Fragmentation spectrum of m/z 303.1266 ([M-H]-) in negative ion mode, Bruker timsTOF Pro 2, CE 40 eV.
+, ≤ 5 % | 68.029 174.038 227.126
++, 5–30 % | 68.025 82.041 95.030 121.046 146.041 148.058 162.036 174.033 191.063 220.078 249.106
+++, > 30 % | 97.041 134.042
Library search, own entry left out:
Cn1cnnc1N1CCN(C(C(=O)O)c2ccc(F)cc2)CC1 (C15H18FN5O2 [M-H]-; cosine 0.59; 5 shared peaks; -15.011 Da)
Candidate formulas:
C7H19ClF2N8O (+0.1 ppm), C15H17FN4O2 (+1.1 ppm), C9H19F3N4O4 (-6.5 ppm), C17H20O5 (+9.2 ppm); 36 CHNOPSFCl formulas within 10 ppm
Which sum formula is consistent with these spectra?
C15H17FN4O2
Formula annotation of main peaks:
148.058 C9H7FN-, 146.041 C9H5FN-, 134.042 C8H5FN-
Enter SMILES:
O=C(Cn1ccnn1)NC1(c2cccc(F)c2)CCOCC1
